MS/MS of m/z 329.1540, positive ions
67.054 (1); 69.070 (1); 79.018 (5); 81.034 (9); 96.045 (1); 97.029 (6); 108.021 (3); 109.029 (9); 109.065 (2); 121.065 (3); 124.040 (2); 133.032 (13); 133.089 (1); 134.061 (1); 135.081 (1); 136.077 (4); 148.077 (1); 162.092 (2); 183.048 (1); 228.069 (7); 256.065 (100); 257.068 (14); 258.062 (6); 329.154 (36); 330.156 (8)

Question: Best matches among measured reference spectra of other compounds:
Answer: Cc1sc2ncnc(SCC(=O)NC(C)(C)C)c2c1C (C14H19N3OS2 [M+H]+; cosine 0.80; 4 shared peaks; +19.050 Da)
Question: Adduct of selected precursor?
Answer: [M+H]+
Question: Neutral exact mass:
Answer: 328.1457
Question: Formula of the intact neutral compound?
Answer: C15H24N2O4S
Question: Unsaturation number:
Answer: 5
Question: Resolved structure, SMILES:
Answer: C(c1ccc(C(=O)NCC2CCS(=O)(=O)C2)o1)N(CC)CC
Question: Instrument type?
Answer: Bruker timsTOF Pro 2
Question: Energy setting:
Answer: stepped 20/40/60 eV
Question: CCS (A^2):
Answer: 170.9
